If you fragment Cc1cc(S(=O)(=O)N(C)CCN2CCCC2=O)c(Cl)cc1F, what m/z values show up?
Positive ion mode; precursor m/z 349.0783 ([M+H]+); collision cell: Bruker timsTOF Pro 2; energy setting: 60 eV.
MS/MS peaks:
strong, >30%: 112.076 [C6H10NO+] | medium, 5-30%: 84.081 [C5H10N+], 125.108 [C7H13N2+], 143.007, 69.033 [C4H5O+], 82.065 [C5H8N+] | weak, <5%: 94.066, 107.030 [C7H4F+]
CCS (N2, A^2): 171.8
